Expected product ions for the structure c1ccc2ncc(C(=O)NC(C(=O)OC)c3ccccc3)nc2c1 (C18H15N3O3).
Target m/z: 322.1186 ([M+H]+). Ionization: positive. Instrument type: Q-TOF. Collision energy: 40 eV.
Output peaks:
tall: 121.065 [C8H9O+], 129.045 [C8H5N2+]
medium: 77.039 [C6H5+], 91.054 [C7H7+], 102.034 [C7H4N+], 131.061 [C8H7N2+]
